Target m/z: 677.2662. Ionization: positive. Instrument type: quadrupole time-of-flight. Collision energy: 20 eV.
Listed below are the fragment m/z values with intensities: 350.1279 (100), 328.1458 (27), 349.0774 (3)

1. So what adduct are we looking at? [2M+Na]+
2. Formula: C18H18FN3O2
